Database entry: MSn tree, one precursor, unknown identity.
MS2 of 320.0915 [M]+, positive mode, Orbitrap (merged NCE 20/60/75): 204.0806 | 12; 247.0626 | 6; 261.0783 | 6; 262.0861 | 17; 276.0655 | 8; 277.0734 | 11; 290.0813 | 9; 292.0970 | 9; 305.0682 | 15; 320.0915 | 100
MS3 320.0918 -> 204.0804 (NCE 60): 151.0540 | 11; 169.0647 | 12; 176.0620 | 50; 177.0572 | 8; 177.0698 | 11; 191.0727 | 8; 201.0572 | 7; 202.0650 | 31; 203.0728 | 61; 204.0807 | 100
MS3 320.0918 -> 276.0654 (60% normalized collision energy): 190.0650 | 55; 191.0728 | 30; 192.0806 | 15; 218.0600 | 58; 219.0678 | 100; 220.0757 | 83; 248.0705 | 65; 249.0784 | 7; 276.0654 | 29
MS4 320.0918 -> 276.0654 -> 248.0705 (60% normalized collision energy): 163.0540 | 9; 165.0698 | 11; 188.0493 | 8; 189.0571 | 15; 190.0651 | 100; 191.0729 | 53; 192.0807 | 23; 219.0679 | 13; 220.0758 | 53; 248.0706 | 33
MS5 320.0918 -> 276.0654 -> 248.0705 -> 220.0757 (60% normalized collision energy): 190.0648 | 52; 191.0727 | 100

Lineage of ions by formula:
C19H14NO4+ -(C4H4O4)-> C15H10N+
C19H14NO4+ -(C2H4O)-> C17H10NO3+ -(CO)-> C16H10NO2+ -(CO)-> C15H10NO+
Which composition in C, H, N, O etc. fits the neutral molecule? C19H14NO4+. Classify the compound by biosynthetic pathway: Alkaloids > Tyrosine alkaloids > Protoberberine alkaloids. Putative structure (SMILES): c12cc3c(cc1CC[n+]1cc4cc5c(cc4cc1-2)OCO5)OCO3. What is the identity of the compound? Pseudocoptisine.
